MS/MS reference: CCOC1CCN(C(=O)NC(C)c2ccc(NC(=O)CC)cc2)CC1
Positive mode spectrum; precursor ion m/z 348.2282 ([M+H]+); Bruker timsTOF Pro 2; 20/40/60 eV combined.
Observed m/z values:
mz=84.0814; rel_int=5; ann=C5H10N+ / mz=103.0549; rel_int=5; ann=C8H7+ / mz=120.0814; rel_int=100; ann=C8H10N+ / mz=128.0713; rel_int=4; ann=C6H10NO2+ / mz=130.1233; rel_int=4; ann=C7H16NO+ / mz=156.1026; rel_int=15; ann=C8H14NO2+ / mz=173.1290; rel_int=3; ann=C8H17N2O2+ / mz=176.1080; rel_int=67; ann=C11H14NO+ /
mz=199.1448; rel_int=4; ann=C10H19N2O2+
